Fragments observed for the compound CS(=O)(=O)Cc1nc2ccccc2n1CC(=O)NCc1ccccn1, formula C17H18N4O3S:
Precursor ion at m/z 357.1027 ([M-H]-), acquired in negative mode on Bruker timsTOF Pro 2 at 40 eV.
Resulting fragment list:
m/z (Th): 78.986 130.053 144.069 145.077 147.056 208.031 209.039 223.055
norm. int.: 42.4 26.9 11.3 100.0 11.0 12.7 20.7 19.0
ion: [CH3O2S-] - [C9H8N2-] [C9H9N2-] [C8H7N2O-] [C9H8N2O2S-] [C9H9N2O2S-] [C10H11N2O2S-]
Ion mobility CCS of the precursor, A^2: 195.3
